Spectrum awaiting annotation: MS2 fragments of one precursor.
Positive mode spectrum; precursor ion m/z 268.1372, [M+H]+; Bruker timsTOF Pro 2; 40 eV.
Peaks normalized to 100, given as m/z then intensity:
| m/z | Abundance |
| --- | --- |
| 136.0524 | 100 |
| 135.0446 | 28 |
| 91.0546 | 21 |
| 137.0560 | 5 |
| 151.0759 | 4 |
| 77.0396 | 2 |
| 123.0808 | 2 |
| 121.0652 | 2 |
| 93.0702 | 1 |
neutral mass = 267.1293
precursor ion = C14H22NO2S+
fragments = 151.0759 C9H11O2+; 136.0524 C8H8O2+; 135.0446 C8H7O2+; 91.0546 C7H7+
diagnostic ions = 91.0546 = benzyl/tropylium; 77.0396 = phenyl
formula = C14H21NO2S
rdbe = 5
groups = methoxy, secondary amine, thioether, benzene ring
smiles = COc1cccc(CNC2CCSCC2)c1OC
